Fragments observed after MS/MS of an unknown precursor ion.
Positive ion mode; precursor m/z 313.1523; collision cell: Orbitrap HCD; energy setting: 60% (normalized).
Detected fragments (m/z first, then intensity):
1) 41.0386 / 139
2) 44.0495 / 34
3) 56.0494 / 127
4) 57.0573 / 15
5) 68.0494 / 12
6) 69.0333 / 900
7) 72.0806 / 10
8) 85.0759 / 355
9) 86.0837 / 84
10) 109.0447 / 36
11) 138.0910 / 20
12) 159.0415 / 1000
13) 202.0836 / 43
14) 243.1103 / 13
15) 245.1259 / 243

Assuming [M+H]+, what neutral mass results? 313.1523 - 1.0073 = 312.1450 Da.
17 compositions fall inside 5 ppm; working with C16H19F3N2O (+0.2 ppm; RDBE 7).
Given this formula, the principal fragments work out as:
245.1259 C12H16F3N2+, loss of C4H4O
159.0415 C8H6F3+, loss of C8H14N2O
86.0837 C4H10N2+, loss of C12H10F3O
85.0759 C4H9N2+, loss of C12H11F3O
69.0333 C4H5O+, loss of C12H15F3N2
56.0494 C3H6N+, loss of C13H14F3NO
41.0386 C3H5+, loss of C13H15F3N2O
We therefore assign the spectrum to O=C(C1CC1)N1CCN(Cc2ccc(C(F)(F)F)cc2)CC1, a compound of formula C16H19F3N2O.
